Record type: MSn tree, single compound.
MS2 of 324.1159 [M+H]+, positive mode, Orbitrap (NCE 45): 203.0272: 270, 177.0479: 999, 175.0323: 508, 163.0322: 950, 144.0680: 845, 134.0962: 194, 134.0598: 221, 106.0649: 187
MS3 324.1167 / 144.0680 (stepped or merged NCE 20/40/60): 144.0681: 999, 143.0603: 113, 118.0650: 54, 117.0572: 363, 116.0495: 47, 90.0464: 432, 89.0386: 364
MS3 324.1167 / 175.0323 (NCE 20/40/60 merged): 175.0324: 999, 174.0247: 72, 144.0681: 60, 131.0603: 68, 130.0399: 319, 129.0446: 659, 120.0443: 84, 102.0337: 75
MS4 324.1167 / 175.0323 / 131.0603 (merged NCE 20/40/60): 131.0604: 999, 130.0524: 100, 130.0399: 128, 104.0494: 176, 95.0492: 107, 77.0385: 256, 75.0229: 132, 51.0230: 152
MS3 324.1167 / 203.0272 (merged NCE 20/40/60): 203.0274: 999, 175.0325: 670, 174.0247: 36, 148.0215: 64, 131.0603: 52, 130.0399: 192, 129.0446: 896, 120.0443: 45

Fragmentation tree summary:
C18H18N3OS+, minus C9H11NO gives C9H7N2S+, minus CS gives C8H7N2+
C18H18N3OS+, minus C8H11N gives C10H7N2OS+
{"formula": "C18H17N3OS", "name": "N-(4-ethylphenyl)-2-(quinazolin-4-ylsulfanyl)acetamide", "smiles": "c1(NC(=O)CSc2ncnc3ccccc23)ccc(CC)cc1"}
